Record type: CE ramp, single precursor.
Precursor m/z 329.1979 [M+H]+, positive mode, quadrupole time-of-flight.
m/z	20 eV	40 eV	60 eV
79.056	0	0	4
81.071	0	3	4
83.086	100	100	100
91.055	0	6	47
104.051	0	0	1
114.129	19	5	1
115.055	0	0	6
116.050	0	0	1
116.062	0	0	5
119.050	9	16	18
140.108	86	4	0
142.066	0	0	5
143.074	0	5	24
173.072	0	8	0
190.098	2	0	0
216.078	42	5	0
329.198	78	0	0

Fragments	216.078 C11H10N3O2+; 140.108 C8H14NO+; 114.129 C7H16N+; 91.055 C7H7+; 83.086 C6H11+
Formula	C18H24N4O2
Smiles	Cc1ccccc1-c1nc(CNC(=O)N(C)CC2CCCC2)no1
Name	3-(cyclopentylmethyl)-3-methyl-1-{[5-(2-methylphenyl)-1,2,4-oxadiazol-3-yl]methyl}urea
